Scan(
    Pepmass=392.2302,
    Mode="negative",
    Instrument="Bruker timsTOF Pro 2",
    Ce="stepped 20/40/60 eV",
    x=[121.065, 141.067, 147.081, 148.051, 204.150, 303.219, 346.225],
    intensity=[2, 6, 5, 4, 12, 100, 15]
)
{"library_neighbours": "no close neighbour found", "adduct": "[M+HCOO]-", "candidate_formulas": "C18H29N5O2 (-0.4 ppm), C13H30ClN9 (+2.1 ppm), C16H34N3O3P (-5.1 ppm); 10 CHNOPSFCl formulas within 10 ppm", "formula": "C18H29N5O2", "fragments": "346.225 C18H28N5O2-; 303.219 C17H27N4O-; 204.150 C12H18N3-; 148.051 C7H6N3O-; 141.067 C6H9N2O2-", "smiles": "CCCC(NC(N)=O)C(=O)Nc1cnc(N2CCCCC2C)c(C)c1"}
